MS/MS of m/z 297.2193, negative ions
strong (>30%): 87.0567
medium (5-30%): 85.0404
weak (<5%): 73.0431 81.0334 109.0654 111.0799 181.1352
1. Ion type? [M-H]-
2. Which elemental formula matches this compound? C16H30N2O3
3. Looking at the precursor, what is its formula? C16H29N2O3-
4. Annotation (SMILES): C(=O)(CCC(C)C)NCC(=O)NCC1(O)CCCCCC1
5. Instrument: Bruker timsTOF Pro 2
6. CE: 60 eV
7. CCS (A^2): 182.9
